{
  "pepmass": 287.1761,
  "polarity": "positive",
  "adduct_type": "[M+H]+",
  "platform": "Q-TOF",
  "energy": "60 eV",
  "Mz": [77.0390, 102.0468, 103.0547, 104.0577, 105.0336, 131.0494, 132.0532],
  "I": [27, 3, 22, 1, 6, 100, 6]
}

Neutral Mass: 286.1681
Precursor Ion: C17H23N2O2+
Fragments: 131.0494 C9H7O+; 103.0547 C8H7+; 77.0390 C6H5+
Formula: C17H22N2O2
Smiles: c1ccc2oc(CNCC3CN(C4CC4)CCO3)cc2c1
